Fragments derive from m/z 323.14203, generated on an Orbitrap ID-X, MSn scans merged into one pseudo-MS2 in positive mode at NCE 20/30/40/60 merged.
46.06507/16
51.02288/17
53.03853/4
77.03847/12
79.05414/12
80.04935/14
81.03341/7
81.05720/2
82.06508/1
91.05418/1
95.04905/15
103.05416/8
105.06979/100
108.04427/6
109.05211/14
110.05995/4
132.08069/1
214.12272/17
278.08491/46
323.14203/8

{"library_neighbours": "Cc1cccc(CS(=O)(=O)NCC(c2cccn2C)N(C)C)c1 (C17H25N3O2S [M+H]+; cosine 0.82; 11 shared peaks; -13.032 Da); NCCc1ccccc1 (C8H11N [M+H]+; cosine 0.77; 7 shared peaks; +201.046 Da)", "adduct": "[M+H]+", "formula": "C16H22N2O3S", "neutral_losses": "C2H7N (dimethylamine or ethylamine) to 278.08491", "smiles": "CN(C)C(CNS(=O)(=O)CCc1ccccc1)c1ccco1"}
